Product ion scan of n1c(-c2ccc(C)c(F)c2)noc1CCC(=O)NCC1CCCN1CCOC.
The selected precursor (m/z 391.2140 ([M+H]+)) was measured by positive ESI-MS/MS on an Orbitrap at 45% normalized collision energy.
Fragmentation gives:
strong (>30%): 142.122
medium (5-30%): 110.096 88.075 84.080 59.049 56.049 205.077 58.065
weak (<5%): 128.107 114.091 67.054 82.065 96.080 209.129
